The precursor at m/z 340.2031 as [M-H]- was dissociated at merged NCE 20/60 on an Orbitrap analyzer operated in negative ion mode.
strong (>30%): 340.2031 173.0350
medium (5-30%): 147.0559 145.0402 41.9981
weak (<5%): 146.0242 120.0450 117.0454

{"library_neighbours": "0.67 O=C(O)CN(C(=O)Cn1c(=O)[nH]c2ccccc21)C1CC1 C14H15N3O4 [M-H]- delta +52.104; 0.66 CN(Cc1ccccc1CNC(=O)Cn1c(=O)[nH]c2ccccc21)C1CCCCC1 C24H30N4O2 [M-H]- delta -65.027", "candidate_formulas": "C20H27N3O2 (+0.1 ppm), C10H25F2N9O2 (+1.3 ppm), C13H27N9S (-1.9 ppm), C17H31ClF3N (+1.9 ppm), C12H31N5O4S (+2.1 ppm); 14 CHNOPSFCl formulas within 5 ppm", "formula": "C20H27N3O2", "precursor_ion": "C20H26N3O2-", "fragments": "173.0350 C9H5N2O2-, 147.0559 C8H7N2O-, 145.0402 C8H5N2O-, 41.9981 CNO-", "groups": "lactam; urea; benzene ring", "smiles": "c1cc(NC(=O)N2CCCC3(CCCCC3)CC2)c2c(c1)C(=O)NC2"}
